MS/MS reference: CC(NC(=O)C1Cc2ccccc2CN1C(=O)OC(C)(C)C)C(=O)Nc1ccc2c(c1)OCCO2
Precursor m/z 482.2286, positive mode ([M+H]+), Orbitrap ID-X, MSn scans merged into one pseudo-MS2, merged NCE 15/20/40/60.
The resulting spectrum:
(44.0495,0.077) [C2H6N+],
(70.0287,0.026) [C3H4NO+],
(77.0385,0.077) [C6H5+],
(79.0542,0.023) [C6H7+],
(91.0542,0.021) [C7H7+],
(95.0491,0.046) [C6H7O+],
(103.0542,0.139) [C8H7+],
(105.0699,0.051) [C8H9+],
(115.0542,0.056) [C9H7+],
(117.0573,0.082) [C8H7N+],
(130.0651,0.463) [C9H8N+],
(132.0807,1.000) [C9H10N+],
(152.0705,0.026) [C8H10NO2+],
(201.1023,0.045) [C12H13N2O+],
(203.1181,0.179) [C12H15N2O+],
(223.1081,0.028) [C11H15N2O3+],
(229.0973,0.066) [C13H13N2O2+],
(231.1131,0.557) [C13H15N2O2+],
(275.1030,0.113) [C14H15N2O4+],
(382.1769,0.237) [C21H24N3O4+]
